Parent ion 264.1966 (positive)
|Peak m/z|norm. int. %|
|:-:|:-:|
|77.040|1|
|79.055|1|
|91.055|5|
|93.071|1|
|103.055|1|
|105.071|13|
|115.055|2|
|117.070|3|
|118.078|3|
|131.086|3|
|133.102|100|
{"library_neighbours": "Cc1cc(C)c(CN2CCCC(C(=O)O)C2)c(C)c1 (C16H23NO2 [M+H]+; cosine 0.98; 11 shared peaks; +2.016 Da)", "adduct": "[M+H]+", "candidate_formulas": "C9H25N7S (+0.4 ppm), C16H25NO2 (+3.0 ppm), C11H26ClN5 (+6.3 ppm), C9H22FN7O (+8.9 ppm), C13H29NO2S (-9.8 ppm); 6 CHNOPSFCl formulas within 10 ppm", "formula": "C16H25NO2", "fragments": "133.102 C10H13+, 118.078 C9H10+, 117.070 C9H9+, 105.071 C8H9+, 91.055 C7H7+", "diagnostic_ions": "91.055 = benzyl/tropylium", "groups": "alcohol, secondary amine, benzene ring", "smiles": "Cc1cc(C)c(CNCC2(O)CCOCC2)cc1C", "instrument": "Bruker timsTOF Pro 2", "collision_energy": "40 eV", "ccs": "169.9"}
